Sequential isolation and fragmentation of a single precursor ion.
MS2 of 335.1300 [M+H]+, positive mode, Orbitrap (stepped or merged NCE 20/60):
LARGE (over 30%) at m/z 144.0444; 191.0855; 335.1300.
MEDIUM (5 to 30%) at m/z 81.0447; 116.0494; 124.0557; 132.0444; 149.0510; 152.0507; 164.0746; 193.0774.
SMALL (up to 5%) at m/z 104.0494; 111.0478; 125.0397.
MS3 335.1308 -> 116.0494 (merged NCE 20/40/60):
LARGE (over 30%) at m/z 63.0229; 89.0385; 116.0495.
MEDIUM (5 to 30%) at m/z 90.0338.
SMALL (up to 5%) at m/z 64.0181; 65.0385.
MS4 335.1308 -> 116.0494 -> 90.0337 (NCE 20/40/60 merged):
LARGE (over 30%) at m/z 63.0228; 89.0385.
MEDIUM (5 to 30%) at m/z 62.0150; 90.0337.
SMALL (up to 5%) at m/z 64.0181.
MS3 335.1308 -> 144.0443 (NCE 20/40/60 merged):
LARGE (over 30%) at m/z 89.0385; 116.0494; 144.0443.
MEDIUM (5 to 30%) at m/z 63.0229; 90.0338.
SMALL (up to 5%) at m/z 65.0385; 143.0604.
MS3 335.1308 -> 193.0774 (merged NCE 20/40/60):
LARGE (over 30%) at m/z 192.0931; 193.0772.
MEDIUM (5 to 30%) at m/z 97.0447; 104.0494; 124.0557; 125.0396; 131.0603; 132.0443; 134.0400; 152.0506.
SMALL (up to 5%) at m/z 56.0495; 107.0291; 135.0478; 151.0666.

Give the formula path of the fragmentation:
C19H16FN4O+ -(C11H10FN3O)-> C8H6N+ -(C2H2)-> C6H4N+
C19H16FN4O+ -(C10H10FN3)-> C9H6NO+
Which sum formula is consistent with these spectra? C19H15FN4O
Structure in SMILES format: n1(-c2ccc(NC(=O)c3cccc(C#N)c3C)cc2F)ccnc1C
